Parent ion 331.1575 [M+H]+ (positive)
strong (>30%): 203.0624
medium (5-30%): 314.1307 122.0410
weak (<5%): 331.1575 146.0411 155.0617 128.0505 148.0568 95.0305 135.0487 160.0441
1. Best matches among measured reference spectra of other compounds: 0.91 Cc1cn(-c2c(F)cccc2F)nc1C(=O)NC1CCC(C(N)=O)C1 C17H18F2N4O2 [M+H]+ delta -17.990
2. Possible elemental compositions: C11H25Cl2FN6 (+0.1 ppm), C17H19FN4O2 (+3.1 ppm), C12H26O10 (-7.2 ppm); 49 CHNOPSFCl formulas within 10 ppm
3. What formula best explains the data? C17H19FN4O2
4. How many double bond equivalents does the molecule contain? 10
5. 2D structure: Cc1cn(-c2ccccc2F)nc1C(=O)NC1CCC(C(N)=O)C1
6. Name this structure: rac-N-[(1R,3S)-3-carbamoylcyclopentyl]-1-(2-fluorophenyl)-4-methyl-1H-pyrazole-3-carboxamide
7. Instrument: Bruker timsTOF Pro 2
8. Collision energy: 20/40/60 eV combined
9. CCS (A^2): 179.8
